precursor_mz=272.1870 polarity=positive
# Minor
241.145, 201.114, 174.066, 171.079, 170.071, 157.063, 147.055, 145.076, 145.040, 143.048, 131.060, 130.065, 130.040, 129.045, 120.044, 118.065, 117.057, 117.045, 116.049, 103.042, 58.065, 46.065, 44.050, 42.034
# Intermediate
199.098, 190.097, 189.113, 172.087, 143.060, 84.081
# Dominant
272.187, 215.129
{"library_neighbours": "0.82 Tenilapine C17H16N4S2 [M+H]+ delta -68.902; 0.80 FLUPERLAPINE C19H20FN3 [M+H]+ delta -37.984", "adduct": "[M+H]+", "neutral_mass": "271.1797", "formula": "C15H21N5", "precursor_ion": "C15H22N5+", "smiles": "CN1CCN(c2nc(N(C)C)c3ccccc3n2)CC1", "instrument": "Orbitrap ID-X, MSn scans merged into one pseudo-MS2", "collision_energy": "merged NCE 20/40/45/60"}
